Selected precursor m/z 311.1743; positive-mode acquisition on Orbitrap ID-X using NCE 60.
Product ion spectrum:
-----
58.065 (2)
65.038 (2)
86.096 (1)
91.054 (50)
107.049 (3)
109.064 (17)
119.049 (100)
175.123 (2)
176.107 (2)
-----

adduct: [M+H]+
fragments: 119.049 C8H7O+; 91.054 C7H7+
formula: C19H22N2O2
smiles: N(CC(C)NC(=O)c1ccccc1C)C(=O)c1ccccc1C
name: 2-methyl-N-{1-methyl-2-[(2-methylbenzoyl)amino]ethyl}benzamide
